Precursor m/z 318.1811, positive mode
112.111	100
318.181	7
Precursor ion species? [M+H]+. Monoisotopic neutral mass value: 317.1739. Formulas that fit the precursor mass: C17H23N3O3 (-0.4 ppm), C11H24N7O2P (+2.9 ppm), C12H23F4N3O2 (+3.7 ppm), C14H24FN3O4 (-4.0 ppm), C10H20FN9O2 (+4.5 ppm); 13 CHNOPSFCl formulas within 5 ppm. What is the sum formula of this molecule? C17H23N3O3. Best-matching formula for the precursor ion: C17H24N3O3+. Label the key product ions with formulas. 112.111 C7H14N+. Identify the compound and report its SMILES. COc1ccc(-c2noc(CN3CCC(C)CC3)n2)cc1OC. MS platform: Orbitrap ID-X. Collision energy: 15% (normalized).
